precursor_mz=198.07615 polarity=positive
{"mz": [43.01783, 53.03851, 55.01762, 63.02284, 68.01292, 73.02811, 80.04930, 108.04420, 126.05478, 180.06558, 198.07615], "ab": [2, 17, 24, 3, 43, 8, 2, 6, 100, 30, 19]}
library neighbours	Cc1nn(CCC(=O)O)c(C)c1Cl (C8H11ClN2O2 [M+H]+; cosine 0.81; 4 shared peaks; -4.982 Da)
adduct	[M+H]+
formula	C9H11NO4
class	Organoheterocyclic compounds / Pyridines and derivatives
name	3-(4-hydroxy-6-methyl-2-oxo-1,2-dihydropyridin-1-yl)propanoic acid
smiles	Cc1cc(O)cc(=O)n1CCC(=O)O
instrument	Orbitrap ID-X, MSn scans merged into one pseudo-MS2
collision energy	merged NCE 20/30/40/60
